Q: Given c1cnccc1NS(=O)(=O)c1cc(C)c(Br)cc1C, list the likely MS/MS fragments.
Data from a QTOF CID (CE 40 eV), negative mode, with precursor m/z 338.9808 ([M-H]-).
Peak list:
+++, 30-100%: 78.919 [Br-] 92.039 [C5H4N2-] 93.046 [C5H5N2-] 338.982 [C13H12BrN2O2S-] | ++, 5-30%: 275.020 | +, 0-5%: 198.981 245.933 245.938 [C8H7BrO2S-]
